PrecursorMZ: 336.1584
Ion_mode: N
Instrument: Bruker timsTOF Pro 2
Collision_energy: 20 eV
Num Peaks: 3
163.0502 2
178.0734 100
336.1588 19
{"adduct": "[M-H]-", "formula": "C17H19N7O", "smiles": "CCC(Nc1cc(COC)nc2ncnn12)c1nc2ccccc2[nH]1"}
